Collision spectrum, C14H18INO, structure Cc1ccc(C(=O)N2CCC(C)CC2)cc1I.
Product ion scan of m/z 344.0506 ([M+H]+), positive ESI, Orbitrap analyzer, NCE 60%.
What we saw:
m/z,Height,Annotation
55.0540,24,C4H7+
83.0850,5,C6H11+
90.0459,36,C7H6+
118.0408,9,C8H6O+
119.0486,6,C8H7O+
126.0908,2,C7H12NO+
216.1381,5,C14H18NO+
216.9508,8,C7H6I+
234.9612,9,
244.9468,100,
